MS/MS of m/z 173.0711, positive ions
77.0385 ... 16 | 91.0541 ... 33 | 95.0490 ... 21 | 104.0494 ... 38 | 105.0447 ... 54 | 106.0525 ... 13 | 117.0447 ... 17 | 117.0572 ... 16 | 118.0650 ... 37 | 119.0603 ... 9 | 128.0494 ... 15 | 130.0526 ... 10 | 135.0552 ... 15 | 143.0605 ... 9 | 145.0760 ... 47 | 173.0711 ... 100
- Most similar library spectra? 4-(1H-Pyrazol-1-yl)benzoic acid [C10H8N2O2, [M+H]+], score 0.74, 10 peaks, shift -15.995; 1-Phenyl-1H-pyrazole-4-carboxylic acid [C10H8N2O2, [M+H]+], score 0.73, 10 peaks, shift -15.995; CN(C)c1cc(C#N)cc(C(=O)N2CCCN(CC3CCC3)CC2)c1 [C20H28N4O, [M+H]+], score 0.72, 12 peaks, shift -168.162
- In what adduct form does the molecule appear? [M+H-H2O]+
- Formula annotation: C10H10N2O2
- State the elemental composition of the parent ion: C10H9N2O+
- Annotated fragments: 145.0760 C9H9N2+, 128.0494 C9H6N+, 117.0447 C7H5N2+
- Which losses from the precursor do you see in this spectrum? CO (carbon monoxide) to 145.0760
- Tentative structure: c1cn2c(C)cc(C)nc2c1C(=O)O
- Which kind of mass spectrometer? Orbitrap ID-X
- Which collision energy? NCE 45%
